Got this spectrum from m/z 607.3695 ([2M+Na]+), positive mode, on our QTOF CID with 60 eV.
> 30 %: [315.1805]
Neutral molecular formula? C15H24N4O2
Number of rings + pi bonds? 6
